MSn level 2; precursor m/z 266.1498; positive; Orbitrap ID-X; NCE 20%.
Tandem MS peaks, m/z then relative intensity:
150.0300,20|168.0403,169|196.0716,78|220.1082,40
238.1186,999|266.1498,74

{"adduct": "[M+H]+", "formula": "C13H19N3O3", "neutral_losses": "C2H4 (ethylene) to 238.1186, C2H6O (ethanol) to 220.1082", "groups": "ester, amide, pyrazole", "smiles": "CCOC(=O)c1[nH]nc(NC(=O)C(C)C2CC2)c1C"}
